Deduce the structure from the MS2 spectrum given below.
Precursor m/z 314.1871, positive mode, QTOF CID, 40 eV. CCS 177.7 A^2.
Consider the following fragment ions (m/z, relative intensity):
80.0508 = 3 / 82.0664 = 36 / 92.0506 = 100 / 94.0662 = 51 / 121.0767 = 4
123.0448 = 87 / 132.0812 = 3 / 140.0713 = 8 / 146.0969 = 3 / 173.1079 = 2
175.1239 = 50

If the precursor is [M+H]+, then M = 314.1871 - 1.0073 = 313.1798 Da.
Of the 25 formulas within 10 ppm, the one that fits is C18H23N3O2 (+2.5 ppm, RDBE 9).
Fragments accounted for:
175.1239 C11H15N2+, loss of C7H9NO2
146.0969 C10H12N+, loss of C8H12N2O2
140.0713 C7H10NO2+, loss of C11H14N2
123.0448 C7H7O2+, loss of C11H17N3
121.0767 C7H9N2+, loss of C11H15NO2
94.0662 C6H8N+, loss of C12H16N2O2
92.0506 C6H6N+, loss of C12H18N2O2
82.0664 C5H8N+, loss of C13H16N2O2
Best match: Cc1cc(C)c(C(=O)NC2CCN(Cc3cccnc3)CC2)o1 [C18H23N3O2]
